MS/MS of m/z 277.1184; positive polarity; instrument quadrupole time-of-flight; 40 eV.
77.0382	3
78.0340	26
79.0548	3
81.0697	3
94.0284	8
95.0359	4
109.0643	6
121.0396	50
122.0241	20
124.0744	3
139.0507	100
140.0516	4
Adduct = [M+H]+
Candidate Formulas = C14H16N2O4 (+0.4 ppm), C8H17N6O3P (+4.2 ppm), C13H21ClO4 (-6.2 ppm), C8H18F2N2O6 (-7.9 ppm); 24 CHNOPSFCl formulas within 10 ppm
Formula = C14H16N2O4
Rdbe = 8
Groups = amide, methoxy, pyridine, furan
Smiles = COCC(NC(=O)c1ccc(O)nc1)c1ccc(C)o1
